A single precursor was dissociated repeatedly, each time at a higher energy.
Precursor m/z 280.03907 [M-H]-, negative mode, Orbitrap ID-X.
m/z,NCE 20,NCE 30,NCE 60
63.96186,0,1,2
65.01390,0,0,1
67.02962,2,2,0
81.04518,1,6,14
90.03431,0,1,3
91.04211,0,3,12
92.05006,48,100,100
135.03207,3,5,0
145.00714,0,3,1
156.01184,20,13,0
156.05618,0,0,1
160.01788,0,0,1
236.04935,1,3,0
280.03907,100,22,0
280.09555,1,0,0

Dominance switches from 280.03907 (C11H10N3O4S-) to 92.05006 (C6H6N-) across the collision energy range.
1. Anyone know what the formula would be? C11H11N3O4S
2. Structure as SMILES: Cn1ccc(S(=O)(=O)Nc2cccc(C(=O)O)c2)n1
